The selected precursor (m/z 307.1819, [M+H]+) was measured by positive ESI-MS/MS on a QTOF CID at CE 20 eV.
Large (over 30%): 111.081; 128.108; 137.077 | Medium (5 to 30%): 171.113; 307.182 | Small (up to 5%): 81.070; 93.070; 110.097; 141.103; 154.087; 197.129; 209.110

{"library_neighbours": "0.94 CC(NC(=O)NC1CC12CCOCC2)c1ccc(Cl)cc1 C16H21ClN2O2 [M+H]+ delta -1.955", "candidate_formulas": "C17H23FN2O2 (+0.9 ppm), C7H21F3N8O2 (+2.2 ppm), C20H22N2O (+4.6 ppm), C17H26N2OS (-6.4 ppm); 17 CHNOPSFCl formulas within 10 ppm", "formula": "C17H23FN2O2", "fragments": "171.113 C8H15N2O2+; 137.077 C9H10F+; 128.108 C7H14NO+; 111.081 C7H11O+; 110.097 C7H12N+", "rdbe": "7", "smiles": "Cc1cc(F)ccc1C(C)NC(=O)NC1CC12CCOCC2"}
